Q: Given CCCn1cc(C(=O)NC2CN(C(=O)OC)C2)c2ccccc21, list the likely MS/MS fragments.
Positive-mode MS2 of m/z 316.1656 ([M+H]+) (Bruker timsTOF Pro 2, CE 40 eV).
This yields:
- S (>30%): 144.045 [C9H6NO+] 186.092 [C12H12NO+]
- M (5-30%): 88.040 [C3H6NO2+] 185.108 [C12H13N2+] 284.140 [C16H18N3O2+]
- W (<5%): 102.055 [C4H8NO2+] 116.050 [C8H6N+] 132.066 143.061 [C9H7N2+] 211.123 [C14H15N2+] 213.140 [C14H17N2+]
